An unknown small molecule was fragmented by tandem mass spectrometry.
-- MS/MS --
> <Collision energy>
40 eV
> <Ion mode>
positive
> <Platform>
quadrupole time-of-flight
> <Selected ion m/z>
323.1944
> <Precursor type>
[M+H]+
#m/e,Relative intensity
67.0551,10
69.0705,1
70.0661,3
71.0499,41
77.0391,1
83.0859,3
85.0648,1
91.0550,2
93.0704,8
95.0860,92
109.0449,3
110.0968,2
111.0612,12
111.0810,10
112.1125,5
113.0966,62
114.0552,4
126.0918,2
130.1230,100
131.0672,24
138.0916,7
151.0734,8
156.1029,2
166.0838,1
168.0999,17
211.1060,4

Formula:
C15H25F3N2O2
Candidate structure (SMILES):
C1CC(C(F)(F)F)CCC1NC(=O)NCCC1CCCCO1
